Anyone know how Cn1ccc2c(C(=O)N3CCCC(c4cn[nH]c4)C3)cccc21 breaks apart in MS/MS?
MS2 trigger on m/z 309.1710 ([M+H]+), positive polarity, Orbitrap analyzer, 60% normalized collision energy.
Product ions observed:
over 30%: 158.0715 [C9H8N3+],158.0596 [C10H8NO+],148.0753,130.0647 [C9H8N+],81.0444 [C4H5N2+]
5 to 30%: 133.0757 [C8H9N2+],107.0600 [C6H7N2+],103.0538,82.0648 [C5H8N+],80.0491 [C5H6N+]
up to 5%: 135.0913 [C8H11N2+],128.0491 [C9H6N+],106.0647 [C7H8N+],67.0539 [C5H7+],54.0336 [C3H4N+]
